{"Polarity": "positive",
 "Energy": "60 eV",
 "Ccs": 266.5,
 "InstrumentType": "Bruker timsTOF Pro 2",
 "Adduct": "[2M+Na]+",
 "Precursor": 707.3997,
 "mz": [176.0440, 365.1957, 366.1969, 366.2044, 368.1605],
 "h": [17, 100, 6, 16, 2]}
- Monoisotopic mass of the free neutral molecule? 342.2056
- Which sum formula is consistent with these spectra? C19H26N4O2
- What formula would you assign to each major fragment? 365.1957 C19H26N4NaO2+; 176.0440 C6H7N3NaO2+
- Which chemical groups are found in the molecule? methoxy; urea; benzene ring; piperidine; pyrazole
- Can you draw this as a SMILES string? COc1nn(C)cc1NC(=O)N1CCC(C)(C)C(c2ccccc2)C1
- Library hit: N-(3-methoxy-1-methyl-1H-pyrazol-4-yl)-4,4-dimethyl-3-phenylpiperidine-1-carboxamide
